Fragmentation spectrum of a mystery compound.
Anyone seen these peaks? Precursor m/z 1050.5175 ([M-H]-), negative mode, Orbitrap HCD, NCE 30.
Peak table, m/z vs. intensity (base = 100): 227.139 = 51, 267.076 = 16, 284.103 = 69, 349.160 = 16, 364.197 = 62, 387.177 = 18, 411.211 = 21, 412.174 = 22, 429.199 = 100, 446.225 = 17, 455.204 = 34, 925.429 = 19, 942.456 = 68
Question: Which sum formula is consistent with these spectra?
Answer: C52H69N13O11
Question: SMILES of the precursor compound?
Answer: CCC(C)C(NC(=O)C1CCCN1C(=O)C(Cc1cnc[nH]1)NC(=O)C(CCCCNC(=O)C(CCCN=C(N)N)NC(=O)OCc1ccccc1)NC(=O)C(Cc1ccc(O)cc1)NC(=O)c1cccnc1)C(=O)O
